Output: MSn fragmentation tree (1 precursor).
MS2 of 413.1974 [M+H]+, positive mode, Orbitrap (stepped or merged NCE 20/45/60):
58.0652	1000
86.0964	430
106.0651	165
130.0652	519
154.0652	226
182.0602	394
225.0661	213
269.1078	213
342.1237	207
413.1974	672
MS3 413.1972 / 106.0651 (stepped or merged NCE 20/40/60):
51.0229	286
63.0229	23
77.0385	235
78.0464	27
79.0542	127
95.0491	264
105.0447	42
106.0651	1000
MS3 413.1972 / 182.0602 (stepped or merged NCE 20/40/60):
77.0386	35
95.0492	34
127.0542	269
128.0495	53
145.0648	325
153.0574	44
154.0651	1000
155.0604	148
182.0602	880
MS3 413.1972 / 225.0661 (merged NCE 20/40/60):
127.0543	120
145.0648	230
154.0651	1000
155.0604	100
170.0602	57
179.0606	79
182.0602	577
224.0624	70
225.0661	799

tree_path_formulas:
C25H25N4O2+, minus C12H16N2 gives C13H9N2O2+
{"formula": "C25H24N4O2", "class": "N-alkylindoles", "smiles": "CN(C)CCCn1cc(C2=C(c3c[nH]c4ccccc34)C(=O)NC2=O)c2ccccc21", "name": "bisindolylmaleimide i"}
